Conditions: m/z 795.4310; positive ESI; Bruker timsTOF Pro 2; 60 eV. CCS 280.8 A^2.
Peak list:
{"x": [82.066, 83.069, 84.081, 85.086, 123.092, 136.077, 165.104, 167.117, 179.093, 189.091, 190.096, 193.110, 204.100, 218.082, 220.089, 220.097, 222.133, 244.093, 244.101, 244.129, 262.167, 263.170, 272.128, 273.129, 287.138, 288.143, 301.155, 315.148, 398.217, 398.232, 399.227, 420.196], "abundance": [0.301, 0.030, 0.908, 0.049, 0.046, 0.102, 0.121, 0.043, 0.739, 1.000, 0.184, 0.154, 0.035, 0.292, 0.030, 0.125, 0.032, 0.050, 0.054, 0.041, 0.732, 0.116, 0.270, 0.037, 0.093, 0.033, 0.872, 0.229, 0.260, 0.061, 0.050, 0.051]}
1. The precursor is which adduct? [2M+H]+
2. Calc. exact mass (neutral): 397.2114
3. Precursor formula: C42H55N10O6+
4. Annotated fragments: 398.217 C21H28N5O3+; 262.167 C13H20N5O+; 218.082 C12H12NO3+; 193.110 C9H13N4O+; 189.091 C12H13O2+; 179.093 C8H11N4O+; 84.081 C5H10N+; 82.066 C5H8N+
5. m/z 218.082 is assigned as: C12H12NO3+
6. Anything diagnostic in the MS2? 84.081 = tetrahydropyridinium (piperidine type)
7. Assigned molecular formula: C21H27N5O3
8. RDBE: 11
9. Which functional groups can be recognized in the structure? amide; secondary amine; benzene ring; piperidine; pyrrolidine
10. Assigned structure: Cc1c(C(=O)N2CCCC2c2ccc3c(c2)OCCO3)nnn1C1CCNCC1
11. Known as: 4-{4-[2-(2,3-dihydro-1,4-benzodioxin-6-yl)pyrrolidine-1-carbonyl]-5-methyl-1H-1,2,3-triazol-1-yl}piperidine
